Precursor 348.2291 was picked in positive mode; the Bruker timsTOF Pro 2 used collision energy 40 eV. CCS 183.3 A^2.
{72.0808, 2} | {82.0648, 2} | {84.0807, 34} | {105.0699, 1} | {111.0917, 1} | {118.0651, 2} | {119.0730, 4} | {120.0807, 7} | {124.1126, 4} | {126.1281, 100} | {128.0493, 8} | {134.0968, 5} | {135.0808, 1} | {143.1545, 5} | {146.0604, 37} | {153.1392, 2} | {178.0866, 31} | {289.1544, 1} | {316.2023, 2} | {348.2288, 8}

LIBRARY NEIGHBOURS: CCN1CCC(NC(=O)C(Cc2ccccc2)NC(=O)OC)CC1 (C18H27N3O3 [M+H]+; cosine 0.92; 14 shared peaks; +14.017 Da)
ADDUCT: [M+H]+
CANDIDATE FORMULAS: C19H29N3O3 (+2.7 ppm), C19H29F4N (-5.2 ppm), C12H26FN9O2 (+7.1 ppm); 20 CHNOPSFCl formulas within 10 ppm
FORMULA: C19H29N3O3
FRAGMENTS: 178.0866 C10H12NO2+, 146.0604 C9H8NO+, 143.1545 C8H19N2+, 134.0968 C9H12N+, 128.0493 C9H6N+, 126.1281 C8H16N+, 120.0807 C8H10N+, 84.0807 C5H10N+
RDBE: 7
SMILES: COC(=O)NC(Cc1ccccc1)C(=O)NC1CCN(C(C)C)CC1
NAME: methyl N-(2-phenyl-1-{[1-(propan-2-yl)piperidin-4-yl]carbamoyl}ethyl)carbamate
